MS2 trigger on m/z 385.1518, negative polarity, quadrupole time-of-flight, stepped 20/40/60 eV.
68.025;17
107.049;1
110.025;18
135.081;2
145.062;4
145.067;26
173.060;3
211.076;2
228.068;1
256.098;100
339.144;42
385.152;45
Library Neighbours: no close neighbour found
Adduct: [M+HCOO]-
Formula: C18H20N4O3
Smiles: Cc1c(C(=O)N2CCC(O)(Cn3ccnn3)C2)oc2c(C)cccc12
